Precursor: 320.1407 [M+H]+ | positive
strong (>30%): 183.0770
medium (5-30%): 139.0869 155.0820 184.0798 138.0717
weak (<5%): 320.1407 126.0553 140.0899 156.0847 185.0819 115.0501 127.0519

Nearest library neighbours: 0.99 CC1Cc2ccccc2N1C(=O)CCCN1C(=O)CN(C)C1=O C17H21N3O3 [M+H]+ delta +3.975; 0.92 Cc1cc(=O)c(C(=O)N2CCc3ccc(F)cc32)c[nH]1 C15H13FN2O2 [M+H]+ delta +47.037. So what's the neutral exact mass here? 319.1332. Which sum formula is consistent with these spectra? C16H18FN3O3. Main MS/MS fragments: 183.0770 C8H11N2O3+; 155.0820 C7H11N2O2+; 139.0869 C7H11N2O+; 138.0717 C8H9FN+. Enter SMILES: C(CC(=O)N1CCc2cccc(F)c21)CN1C(=O)CN(C)C1=O. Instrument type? Bruker timsTOF Pro 2. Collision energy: 20 eV. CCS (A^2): 170.0.
